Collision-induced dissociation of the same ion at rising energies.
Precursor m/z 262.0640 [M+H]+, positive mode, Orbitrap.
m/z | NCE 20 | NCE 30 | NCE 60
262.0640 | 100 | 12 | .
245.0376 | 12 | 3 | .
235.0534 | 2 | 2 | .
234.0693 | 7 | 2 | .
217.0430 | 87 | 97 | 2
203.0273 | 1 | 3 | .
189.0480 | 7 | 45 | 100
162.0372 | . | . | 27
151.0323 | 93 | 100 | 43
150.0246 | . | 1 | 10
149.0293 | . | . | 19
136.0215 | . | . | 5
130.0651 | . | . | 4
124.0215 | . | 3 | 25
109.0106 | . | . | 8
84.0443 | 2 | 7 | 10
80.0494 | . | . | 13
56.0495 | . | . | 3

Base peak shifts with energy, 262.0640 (C12H12N3O2S+) first, then 189.0480 (C10H9N2S+) at the top of the ramp.
Q: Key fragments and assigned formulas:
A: 245.0376 C12H9N2O2S+; 217.0430 C11H9N2OS+; 189.0480 C10H9N2S+; 162.0372 C9H8NS+; 151.0323 C7H7N2S+; 150.0246 C7H6N2S+; 84.0443 C4H6NO+
Q: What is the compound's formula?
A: C12H11N3O2S
Q: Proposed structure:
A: O=C1CCC(Nc2nc3ccccc3s2)C(=O)N1
